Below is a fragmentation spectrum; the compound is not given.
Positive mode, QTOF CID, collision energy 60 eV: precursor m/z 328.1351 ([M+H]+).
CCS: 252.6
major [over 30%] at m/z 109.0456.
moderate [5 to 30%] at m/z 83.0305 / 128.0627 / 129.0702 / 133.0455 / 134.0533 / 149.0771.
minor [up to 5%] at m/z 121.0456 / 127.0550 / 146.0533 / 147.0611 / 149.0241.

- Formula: C19H18FNO3
- Write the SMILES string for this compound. CN(C(=O)c1cccc2c1OCO2)C(c1ccc(F)cc1)C1CC1
